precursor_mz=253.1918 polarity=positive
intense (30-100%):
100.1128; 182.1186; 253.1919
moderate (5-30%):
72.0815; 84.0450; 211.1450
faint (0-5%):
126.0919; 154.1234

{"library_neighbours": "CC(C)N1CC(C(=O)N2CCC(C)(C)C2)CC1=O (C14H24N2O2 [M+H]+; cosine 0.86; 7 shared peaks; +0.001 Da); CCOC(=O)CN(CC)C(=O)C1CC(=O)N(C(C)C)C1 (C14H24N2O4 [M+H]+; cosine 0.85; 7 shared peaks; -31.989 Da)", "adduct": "[M+H]+", "candidate_formulas": "C7H24N8S (+0.2 ppm), C11H25FN2O3 (-1.6 ppm), C14H24N2O2 (+3.0 ppm), C9H25ClN6 (+6.3 ppm), C7H21FN8O (+9.1 ppm)", "formula": "C14H24N2O2", "groups": "amide, lactam", "smiles": "CCCN(C(=O)C1CC(=O)N(C(C)C)C1)C1CC1", "name": "N-cyclopropyl-5-oxo-1-(propan-2-yl)-N-propylpyrrolidine-3-carboxamide", "instrument": "Bruker timsTOF Pro 2", "collision_energy": "20 eV", "ccs": "161.9"}
